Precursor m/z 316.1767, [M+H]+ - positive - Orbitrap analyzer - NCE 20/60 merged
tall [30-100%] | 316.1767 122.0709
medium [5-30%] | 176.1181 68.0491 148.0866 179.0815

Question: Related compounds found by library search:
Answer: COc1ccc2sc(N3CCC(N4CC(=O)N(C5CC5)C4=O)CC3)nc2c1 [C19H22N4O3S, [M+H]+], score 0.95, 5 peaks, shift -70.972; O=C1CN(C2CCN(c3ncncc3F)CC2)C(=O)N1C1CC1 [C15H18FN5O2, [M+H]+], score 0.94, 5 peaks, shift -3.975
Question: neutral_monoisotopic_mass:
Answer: 315.1695
Question: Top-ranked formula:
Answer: C16H21N5O2
Question: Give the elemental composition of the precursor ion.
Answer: C16H22N5O2+
Question: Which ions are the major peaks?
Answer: 179.0815 C9H11N2O2+, 176.1181 C10H14N3+, 148.0866 C8H10N3+, 122.0709 C6H8N3+, 68.0491 C4H6N+
Question: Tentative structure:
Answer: Cc1cc(N2CCC(N3CC(=O)N(C4CC4)C3=O)CC2)ncn1
